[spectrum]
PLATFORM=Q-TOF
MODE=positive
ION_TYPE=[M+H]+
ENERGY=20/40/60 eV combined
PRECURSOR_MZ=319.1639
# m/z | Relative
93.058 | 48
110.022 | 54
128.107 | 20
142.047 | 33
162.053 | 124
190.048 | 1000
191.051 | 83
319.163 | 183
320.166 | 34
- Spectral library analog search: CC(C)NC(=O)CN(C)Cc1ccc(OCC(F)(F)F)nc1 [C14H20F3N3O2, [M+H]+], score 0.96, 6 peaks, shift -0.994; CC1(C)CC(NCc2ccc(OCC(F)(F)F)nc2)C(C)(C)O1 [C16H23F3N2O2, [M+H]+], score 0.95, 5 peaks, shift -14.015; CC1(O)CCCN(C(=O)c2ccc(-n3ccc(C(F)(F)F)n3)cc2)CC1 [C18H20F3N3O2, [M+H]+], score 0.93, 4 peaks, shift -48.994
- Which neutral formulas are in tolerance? C18H23FN2S (+0.1 ppm), C15H21F3N2O2 (+3.5 ppm), C18H20F2N2O (+7.1 ppm); 34 CHNOPSFCl formulas within 10 ppm
- Composition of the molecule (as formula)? C15H21F3N2O2
- Major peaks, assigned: 190.048 C8H7F3NO+; 162.053 C7H7F3N+; 93.058 C6H7N+
- Which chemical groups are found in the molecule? secondary amine; pyridine; trifluoromethyl
- Best-matching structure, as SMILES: CC(NCc1ccc(OCC(F)(F)F)nc1)C1CCCCO1
- Which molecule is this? [1-(oxan-2-yl)ethyl]({[6-(2,2,2-trifluoroethoxy)pyridin-3-yl]methyl})amine
